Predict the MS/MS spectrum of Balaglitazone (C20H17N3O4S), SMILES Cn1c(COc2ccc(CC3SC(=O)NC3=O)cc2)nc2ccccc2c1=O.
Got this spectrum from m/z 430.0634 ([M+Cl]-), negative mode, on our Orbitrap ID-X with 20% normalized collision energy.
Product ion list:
288.0427|34; 384.0706|50; 394.0850|100
